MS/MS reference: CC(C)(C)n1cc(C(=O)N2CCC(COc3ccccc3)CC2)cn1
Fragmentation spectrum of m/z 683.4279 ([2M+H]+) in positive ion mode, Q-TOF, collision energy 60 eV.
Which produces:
95.0249 71
98.0980 2
151.0875 100
192.1386 53
286.1560 42
342.2183 67
